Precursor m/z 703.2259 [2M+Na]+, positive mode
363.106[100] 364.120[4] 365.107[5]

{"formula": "C12H19F3N4O2S", "instrument": "Bruker timsTOF Pro 2", "collision_energy": "20 eV", "ccs": "247.8"}
